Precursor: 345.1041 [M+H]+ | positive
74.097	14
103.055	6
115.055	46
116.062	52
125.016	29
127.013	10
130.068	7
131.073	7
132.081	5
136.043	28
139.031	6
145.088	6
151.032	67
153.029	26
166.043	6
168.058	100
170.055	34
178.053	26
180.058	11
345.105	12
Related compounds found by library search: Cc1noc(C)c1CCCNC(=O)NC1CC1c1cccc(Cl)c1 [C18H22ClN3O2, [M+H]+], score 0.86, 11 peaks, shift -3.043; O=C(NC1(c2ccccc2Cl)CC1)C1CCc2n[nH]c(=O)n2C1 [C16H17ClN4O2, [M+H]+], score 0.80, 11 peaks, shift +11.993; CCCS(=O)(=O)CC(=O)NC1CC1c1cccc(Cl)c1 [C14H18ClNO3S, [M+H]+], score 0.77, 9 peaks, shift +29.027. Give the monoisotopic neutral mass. 344.0961. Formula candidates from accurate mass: C15H21ClN2O3S (+2.0 ppm), C12H19ClF6O2 (-2.8 ppm), C16H13F5N2O (+5.9 ppm), C10H19ClF2N6OS (-8.5 ppm), C11H17ClN8OS (+9.8 ppm); 97 CHNOPSFCl formulas within 10 ppm. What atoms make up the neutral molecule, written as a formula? C15H21ClN2O3S. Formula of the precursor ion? C15H22ClN2O3S+. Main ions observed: 168.058 C9H11ClN+; 151.032 C9H8Cl+; 116.062 C9H8+. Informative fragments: 125.016 = chlorobenzyl. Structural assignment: CCN(CC)S(=O)(=O)CC(=O)NC1CC1c1cccc(Cl)c1. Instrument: Bruker timsTOF Pro 2. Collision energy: stepped 20/40/60 eV. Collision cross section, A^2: 176.0.
